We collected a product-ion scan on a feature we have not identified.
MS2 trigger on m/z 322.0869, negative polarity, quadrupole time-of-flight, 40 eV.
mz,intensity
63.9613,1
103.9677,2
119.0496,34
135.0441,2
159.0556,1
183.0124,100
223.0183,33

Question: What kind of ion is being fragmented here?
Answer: [M-H]-
Question: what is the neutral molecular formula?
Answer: C14H17N3O4S
Question: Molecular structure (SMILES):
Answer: c1cc2c(cc1S(=O)(=O)Nc1noc(C(C)(C)C)n1)CCO2
